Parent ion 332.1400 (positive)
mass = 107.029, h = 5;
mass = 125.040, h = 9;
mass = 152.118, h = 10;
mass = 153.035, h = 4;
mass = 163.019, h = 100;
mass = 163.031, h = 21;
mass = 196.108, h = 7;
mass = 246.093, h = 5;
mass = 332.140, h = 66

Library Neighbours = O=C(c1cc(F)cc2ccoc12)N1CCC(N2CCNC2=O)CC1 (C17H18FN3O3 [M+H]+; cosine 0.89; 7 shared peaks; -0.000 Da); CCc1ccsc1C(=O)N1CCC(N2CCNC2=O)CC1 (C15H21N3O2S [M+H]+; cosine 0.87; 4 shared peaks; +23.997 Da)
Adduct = [M+H]+
Formula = C17H18FN3O3
Smiles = O=C(c1ccc(F)c2occc12)N1CCCC(N2CCNC2=O)C1
Name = 1-[1-(7-fluoro-1-benzofuran-4-carbonyl)piperidin-3-yl]imidazolidin-2-one
Instrument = Orbitrap ID-X
Collision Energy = NCE 15/20/60 merged
